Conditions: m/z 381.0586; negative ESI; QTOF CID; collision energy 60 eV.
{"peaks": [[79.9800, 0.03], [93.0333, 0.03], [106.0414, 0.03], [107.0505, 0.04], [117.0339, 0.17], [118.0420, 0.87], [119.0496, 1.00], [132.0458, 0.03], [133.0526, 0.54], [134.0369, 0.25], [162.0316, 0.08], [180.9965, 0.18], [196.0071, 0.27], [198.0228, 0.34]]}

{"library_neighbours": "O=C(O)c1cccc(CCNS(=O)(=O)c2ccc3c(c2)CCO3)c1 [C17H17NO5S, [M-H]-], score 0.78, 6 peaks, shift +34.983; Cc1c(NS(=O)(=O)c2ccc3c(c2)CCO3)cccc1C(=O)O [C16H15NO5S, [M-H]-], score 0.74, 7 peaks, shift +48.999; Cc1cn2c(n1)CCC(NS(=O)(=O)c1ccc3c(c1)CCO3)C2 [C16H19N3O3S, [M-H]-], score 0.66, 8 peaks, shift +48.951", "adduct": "[M-H]-", "candidate_formulas": "C16H18N2O5S2 (+0.4 ppm), C10H16F5N4O2PS (+1.8 ppm), C16H25Cl2O2PS (-8.2 ppm); 196 CHNOPSFCl formulas within 10 ppm", "formula": "C16H18N2O5S2", "precursor_ion": "C16H17N2O5S2-", "smiles": "CCC(C)(NS(=O)(=O)c1ccc2c(c1)CC(C(=O)O)O2)c1nccs1"}
